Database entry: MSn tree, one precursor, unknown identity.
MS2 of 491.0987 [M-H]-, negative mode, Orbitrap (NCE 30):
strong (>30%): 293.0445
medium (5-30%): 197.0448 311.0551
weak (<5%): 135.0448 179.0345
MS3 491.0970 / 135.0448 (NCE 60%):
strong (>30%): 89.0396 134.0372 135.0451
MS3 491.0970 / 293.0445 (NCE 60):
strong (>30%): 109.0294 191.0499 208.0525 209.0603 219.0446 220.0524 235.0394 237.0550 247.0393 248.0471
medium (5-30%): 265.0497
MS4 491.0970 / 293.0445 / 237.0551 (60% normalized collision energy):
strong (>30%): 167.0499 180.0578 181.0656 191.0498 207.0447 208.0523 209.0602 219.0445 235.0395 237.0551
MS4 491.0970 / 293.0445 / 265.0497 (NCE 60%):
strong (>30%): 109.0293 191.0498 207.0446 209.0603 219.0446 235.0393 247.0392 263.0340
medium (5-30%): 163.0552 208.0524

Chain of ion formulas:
C26H19O10-, minus C18H12O8 gives C8H7O2-
C26H19O10-, minus C9H10O5 gives C17H9O5-, minus C2O2 gives C15H9O3-
C26H19O10-, minus C9H10O5 gives C17H9O5-, minus CO gives C16H9O4-
formula: C26H20O10
smiles: c1(O)ccc(C=CC(=O)OC(Cc2ccc(O)c(O)c2)C(=O)O)c2cc(-c3ccc(O)c(O)c3)oc12
name: Salvianolic acid C
